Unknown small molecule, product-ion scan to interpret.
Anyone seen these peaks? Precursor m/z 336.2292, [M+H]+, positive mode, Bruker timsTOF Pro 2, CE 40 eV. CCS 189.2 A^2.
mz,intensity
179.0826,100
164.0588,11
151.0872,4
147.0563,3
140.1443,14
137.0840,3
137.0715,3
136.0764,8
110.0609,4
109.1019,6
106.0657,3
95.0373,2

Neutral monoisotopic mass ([M+H]+): 336.2292 - 1.0073 = 335.2219 Da
Neutral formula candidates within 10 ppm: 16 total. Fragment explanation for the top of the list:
C11H29N9OS +1.0 ppm, 87%
C18H29N3O3 +3.1 ppm, 100%
C13H30ClN7O +5.6 ppm, 83%
C23H29NO -8.9 ppm, 25%
Fragment-based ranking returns C18H29N3O3; error = +3.1 ppm, RDBE = 6.
Sub-formulas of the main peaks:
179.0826 C9H11N2O2+, loss of C9H19NO
164.0588 C8H8N2O2+, loss of C10H22NO
151.0872 C8H11N2O+, loss of C10H19NO2
140.1443 C9H18N+, loss of C9H12N2O3
136.0764 C8H10NO+, loss of C10H20N2O2
110.0609 C6H8NO+, loss of C12H22N2O2
109.1019 C8H13+, loss of C10H17N3O3
Substructure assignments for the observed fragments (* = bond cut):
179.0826 *C(=O)NC(C)c1ccncc1OC
151.0872 *NC(C)c1ccncc1OC
140.1443 *N(C)CC1(*)CCCCCC1
136.0764 *C(C)c1ccncc1OC
In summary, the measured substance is COc1cnccc1C(C)NC(=O)N(C)CC1(O)CCCCCC1, of composition C18H29N3O3.
Closely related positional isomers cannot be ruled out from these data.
